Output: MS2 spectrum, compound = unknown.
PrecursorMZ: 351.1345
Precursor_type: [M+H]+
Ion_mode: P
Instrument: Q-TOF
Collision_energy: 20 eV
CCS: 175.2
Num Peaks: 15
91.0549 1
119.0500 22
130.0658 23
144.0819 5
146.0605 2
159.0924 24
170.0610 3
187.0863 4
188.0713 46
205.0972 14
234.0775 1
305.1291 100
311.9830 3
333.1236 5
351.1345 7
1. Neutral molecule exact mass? 350.1267
2. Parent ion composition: C20H19N2O4+
3. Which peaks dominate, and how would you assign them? 333.1236 C20H17N2O3+; 305.1291 C19H17N2O2+; 205.0972 C11H13N2O2+; 188.0713 C11H10NO2+; 159.0924 C10H11N2+; 144.0819 C10H10N+; 130.0658 C9H8N+; 119.0500 C8H7O+
4. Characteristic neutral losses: H2O (water) to 333.1236, CH2O2 (formic acid (or H2O + CO)) to 305.1291
5. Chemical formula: C20H18N2O4
6. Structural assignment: O=C(O)C(Cc1c[nH]c2ccccc12)NC(=O)C1COc2ccccc21
